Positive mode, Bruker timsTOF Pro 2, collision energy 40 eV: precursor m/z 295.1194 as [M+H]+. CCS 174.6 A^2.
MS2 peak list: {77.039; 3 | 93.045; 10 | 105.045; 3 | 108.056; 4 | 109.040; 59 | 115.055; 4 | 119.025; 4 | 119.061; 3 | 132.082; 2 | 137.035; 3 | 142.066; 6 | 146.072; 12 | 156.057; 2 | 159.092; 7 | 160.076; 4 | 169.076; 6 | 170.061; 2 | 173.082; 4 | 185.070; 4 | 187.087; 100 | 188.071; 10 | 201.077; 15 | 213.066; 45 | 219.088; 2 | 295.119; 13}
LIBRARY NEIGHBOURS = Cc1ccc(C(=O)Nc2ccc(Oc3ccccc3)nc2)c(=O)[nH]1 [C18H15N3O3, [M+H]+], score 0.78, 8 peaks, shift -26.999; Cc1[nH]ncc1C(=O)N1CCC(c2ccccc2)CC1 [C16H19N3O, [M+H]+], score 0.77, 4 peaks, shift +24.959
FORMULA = C16H14N4O2
FRAGMENTS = 213.066 C12H9N2O2+, 201.077 C10H9N4O+, 187.087 C11H11N2O+, 109.040 C5H5N2O+, 93.045 C5H5N2+
GROUPS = amide; benzene ring; pyridine; pyrazole
SMILES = Cc1[nH]ncc1C(=O)Nc1ccc(Oc2ccccc2)nc1
